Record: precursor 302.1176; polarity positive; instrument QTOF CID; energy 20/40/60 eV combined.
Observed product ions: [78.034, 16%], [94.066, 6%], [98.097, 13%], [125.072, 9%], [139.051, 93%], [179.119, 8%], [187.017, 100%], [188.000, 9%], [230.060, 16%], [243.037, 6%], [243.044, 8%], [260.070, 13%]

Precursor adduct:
[M+H]+
Elemental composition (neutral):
C12H19N3O4S
What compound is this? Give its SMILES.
Cn1cc(S(=O)(=O)N(CCO)C2CCC2)cc1C(N)=O
